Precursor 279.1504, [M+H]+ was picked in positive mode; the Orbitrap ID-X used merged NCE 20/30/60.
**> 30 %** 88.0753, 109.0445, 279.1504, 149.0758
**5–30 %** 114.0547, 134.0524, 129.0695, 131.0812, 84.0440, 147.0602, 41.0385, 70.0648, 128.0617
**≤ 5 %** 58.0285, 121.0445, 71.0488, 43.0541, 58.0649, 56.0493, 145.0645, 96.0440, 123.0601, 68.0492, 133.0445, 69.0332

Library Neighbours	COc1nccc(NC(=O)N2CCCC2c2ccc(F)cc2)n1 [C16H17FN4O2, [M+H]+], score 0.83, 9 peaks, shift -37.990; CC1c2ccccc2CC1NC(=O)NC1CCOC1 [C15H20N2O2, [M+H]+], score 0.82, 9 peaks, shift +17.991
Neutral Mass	278.1431
Formula	C15H19FN2O2
Fragments	149.0758 C10H10F+; 109.0445 C7H6F+; 88.0753 C4H10NO+
Diagnostic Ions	109.0445 = fluorobenzyl
Smiles	O=C(NC1CC(c2ccccc2F)C1)N1CC(CO)C1
Name	3-(hydroxymethyl)-N-[(1r,3r)-3-(2-fluorophenyl)cyclobutyl]azetidine-1-carboxamide
